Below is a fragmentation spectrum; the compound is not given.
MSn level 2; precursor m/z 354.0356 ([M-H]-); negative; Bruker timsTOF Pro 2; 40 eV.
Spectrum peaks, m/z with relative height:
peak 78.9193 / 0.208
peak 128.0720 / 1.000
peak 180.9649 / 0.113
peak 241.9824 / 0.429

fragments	241.9824 C9H9BrNO2-, 180.9649 C8H6Br-, 128.0720 C6H10NO2-, 78.9193 Br-
formula	C15H18BrNO4
smiles	O=C(O)CC(NC(=O)CC1CCCO1)c1ccc(Br)cc1
name	3-(4-bromophenyl)-3-[2-(oxolan-2-yl)acetamido]propanoic acid
